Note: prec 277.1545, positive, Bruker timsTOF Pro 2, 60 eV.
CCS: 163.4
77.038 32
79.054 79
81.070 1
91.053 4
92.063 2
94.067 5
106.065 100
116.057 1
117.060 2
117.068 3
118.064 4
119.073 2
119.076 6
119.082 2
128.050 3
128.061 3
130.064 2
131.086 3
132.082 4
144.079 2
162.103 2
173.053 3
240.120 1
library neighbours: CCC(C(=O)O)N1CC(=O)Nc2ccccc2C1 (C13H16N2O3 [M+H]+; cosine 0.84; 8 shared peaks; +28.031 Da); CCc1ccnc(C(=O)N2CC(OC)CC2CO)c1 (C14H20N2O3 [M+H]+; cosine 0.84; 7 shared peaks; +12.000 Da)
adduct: [M+H]+
formula: C15H20N2O3
diagnostic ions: 91.053 = benzyl/tropylium; 77.038 = phenyl
rdbe: 7
groups: amide, benzene ring
smiles: CC(OCC1CC1)C(=O)NC(C(N)=O)c1ccccc1
